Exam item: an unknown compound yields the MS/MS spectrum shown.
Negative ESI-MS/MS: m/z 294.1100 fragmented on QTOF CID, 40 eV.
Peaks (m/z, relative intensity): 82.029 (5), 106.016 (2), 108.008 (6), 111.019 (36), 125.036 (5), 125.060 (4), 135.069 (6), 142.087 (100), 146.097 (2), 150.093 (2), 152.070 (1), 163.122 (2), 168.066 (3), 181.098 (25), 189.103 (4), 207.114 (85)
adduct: [M-H]-
neutral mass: 295.1168
precursor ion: C13H16N3O5-
fragments: 142.087 C7H12NO2-, 135.069 C8H9NO-, 125.060 C7H9O2-, 125.036 C5H5N2O2-, 111.019 C4H3N2O2-, 108.008 C5H2NO2-, 82.029 C4H4NO-
formula: C13H17N3O5
rdbe: 7
groups: carboxylic acid, amide, pyrimidine
name: 1-[2-(2,4-dioxo-1,2,3,4-tetrahydropyrimidin-1-yl)acetamido]cyclohexane-1-carboxylic acid
smiles: O=C(Cn1ccc(=O)[nH]c1=O)NC1(C(=O)O)CCCCC1
